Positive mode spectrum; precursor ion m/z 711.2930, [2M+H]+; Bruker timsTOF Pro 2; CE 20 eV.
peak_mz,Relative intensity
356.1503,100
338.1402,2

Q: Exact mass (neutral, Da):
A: 355.1420
Q: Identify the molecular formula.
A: C20H21NO5
Q: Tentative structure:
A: COc1cc(CC2CN(C(=O)c3cccc(C(=O)O)c3)C2)cc(OC)c1
